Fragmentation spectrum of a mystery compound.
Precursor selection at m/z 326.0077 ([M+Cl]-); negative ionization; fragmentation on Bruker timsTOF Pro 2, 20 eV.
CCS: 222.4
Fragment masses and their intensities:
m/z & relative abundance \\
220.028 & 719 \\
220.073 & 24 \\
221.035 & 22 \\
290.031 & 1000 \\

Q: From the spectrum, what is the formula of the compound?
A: C11H9ClF3N3O
Q: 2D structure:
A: OC(CNc1ccc2cc(Cl)cnc2n1)C(F)(F)F
Q: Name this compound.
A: (2R)-3-[(6-chloro-1,8-naphthyridin-2-yl)amino]-1,1,1-trifluoropropan-2-ol
